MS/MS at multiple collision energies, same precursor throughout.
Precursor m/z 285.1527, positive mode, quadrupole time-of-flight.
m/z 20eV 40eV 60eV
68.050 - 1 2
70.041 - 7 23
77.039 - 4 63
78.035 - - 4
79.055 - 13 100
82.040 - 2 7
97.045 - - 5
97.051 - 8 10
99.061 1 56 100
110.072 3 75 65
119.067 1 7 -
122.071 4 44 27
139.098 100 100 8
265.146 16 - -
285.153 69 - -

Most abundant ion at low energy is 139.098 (C6H11N4+); at high energy it is 79.055 (C6H7+).
{"adduct": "[M+H]+", "fragments": "265.146 C13H18FN4O+; 139.098 C6H11N4+; 122.071 C6H8N3+; 110.072 C5H8N3+; 99.061 C6H8F+; 97.051 C3H5N4+; 79.055 C6H7+; 77.039 C6H5+", "formula": "C13H18F2N4O", "smiles": "O=C(NCc1nncn1C1CC1)C1CCCC(F)(F)C1", "name": "N-[(4-cyclopropyl-4H-1,2,4-triazol-3-yl)methyl]-3,3-difluorocyclohexane-1-carboxamide"}
